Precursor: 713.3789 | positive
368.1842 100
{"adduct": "[2M+Na]+", "neutral_mass": "345.1940", "formula": "C20H27NO4", "fragments": "368.1842 C20H27NNaO4+", "instrument": "Bruker timsTOF Pro 2", "collision_energy": "40 eV", "ccs": "284.6"}
